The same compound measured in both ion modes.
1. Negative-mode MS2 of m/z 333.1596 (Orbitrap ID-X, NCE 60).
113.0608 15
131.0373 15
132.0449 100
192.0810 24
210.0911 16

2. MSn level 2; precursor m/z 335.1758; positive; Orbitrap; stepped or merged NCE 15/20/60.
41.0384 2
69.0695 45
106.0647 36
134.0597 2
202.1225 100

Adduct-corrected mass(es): 334.1669 from 333.1596 as [M-H]-; 334.1685 from 335.1758 as [M+H]+.
Formula	C21H22N2O2
Fragments	from the [M+H]+ precursor, 202.1225 C13H16NO+; 106.0647 C7H8N+; 69.0695 C5H9+
Smiles	N#CCc1ccc(OCc2cccc(NC(=O)C3CCCC3)c2)cc1
